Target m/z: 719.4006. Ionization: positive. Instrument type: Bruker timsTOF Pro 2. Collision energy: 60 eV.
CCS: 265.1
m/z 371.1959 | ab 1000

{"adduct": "[2M+Na]+", "neutral_mass": "348.2049", "formula": "C19H28N2O4"}
